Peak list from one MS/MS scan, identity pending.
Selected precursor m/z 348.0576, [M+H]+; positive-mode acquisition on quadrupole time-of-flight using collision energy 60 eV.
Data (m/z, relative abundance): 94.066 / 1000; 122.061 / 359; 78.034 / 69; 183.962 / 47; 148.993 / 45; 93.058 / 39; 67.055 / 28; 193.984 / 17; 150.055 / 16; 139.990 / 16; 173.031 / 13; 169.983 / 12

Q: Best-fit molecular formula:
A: C16H14ClN3O2S
Q: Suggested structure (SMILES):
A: Cc1nc(C2CC2)oc1C(=O)N(C)c1nc2cc(Cl)ccc2s1
